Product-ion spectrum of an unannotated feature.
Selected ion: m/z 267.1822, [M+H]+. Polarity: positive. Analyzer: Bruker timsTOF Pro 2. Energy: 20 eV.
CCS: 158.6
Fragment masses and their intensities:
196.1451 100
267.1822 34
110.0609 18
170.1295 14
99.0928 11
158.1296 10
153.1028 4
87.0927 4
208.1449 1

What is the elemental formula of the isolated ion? C13H23N4O2+
Identify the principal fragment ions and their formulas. 196.1451 C10H18N3O+, 170.1295 C8H16N3O+, 158.1296 C7H16N3O+, 153.1028 C8H13N2O+, 110.0609 C6H8NO+, 99.0928 C5H11N2+, 87.0927 C4H11N2+
How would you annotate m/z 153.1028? C8H13N2O+
Provide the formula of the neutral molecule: C13H22N4O2
Q: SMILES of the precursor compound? CNCC(=O)N1CCN(Cc2nc(C)c(C)o2)CC1
What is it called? 1-{4-[(4,5-dimethyl-1,3-oxazol-2-yl)methyl]piperazin-1-yl}-2-(methylamino)ethan-1-one
